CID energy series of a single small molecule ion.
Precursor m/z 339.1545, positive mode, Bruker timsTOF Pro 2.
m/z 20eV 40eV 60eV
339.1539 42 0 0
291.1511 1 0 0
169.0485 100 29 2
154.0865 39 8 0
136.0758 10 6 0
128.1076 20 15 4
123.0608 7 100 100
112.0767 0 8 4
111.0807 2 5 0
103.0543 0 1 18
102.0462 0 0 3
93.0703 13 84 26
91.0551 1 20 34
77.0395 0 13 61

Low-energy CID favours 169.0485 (C9H10FS+), whereas high-energy CID favours 123.0608 (C8H8F+).
{"adduct": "[M+H]+", "formula": "C17H23FN2O2S", "smiles": "CSCc1cc(F)ccc1CNC(=O)N1C2CCC1CC(O)C2"}
